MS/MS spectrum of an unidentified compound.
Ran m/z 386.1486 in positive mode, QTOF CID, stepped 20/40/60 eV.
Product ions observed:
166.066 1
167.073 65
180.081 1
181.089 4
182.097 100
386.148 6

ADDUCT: [M+H]+
FORMULA: C21H18F3N3O
SMILES: Cc1ccc(C(NC(=O)c2ccc(C(F)(F)F)nc2C)c2ccccn2)cc1
